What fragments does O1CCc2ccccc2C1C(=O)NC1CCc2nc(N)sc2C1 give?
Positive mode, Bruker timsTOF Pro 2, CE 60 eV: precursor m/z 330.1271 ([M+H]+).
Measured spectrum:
strong (>30%): 77.0398 [C6H5+] 79.0555 [C6H7+] 103.0555 [C8H7+] 105.0712 [C8H9+] 111.0273 115.0554 [C9H7+] 126.0254 [C5H6N2S+] 126.0384 [C6H8NS+] 127.0342 [C5H7N2S+] 133.0656 [C9H9O+] 151.0333 [C7H7N2S+] 153.0492 [C7H9N2S+]
medium (5-30%): 94.0660 [C6H8N+] 99.0273 109.0116 [C6H5S+] 152.0406 [C7H8N2S+]
Collision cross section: 182.2
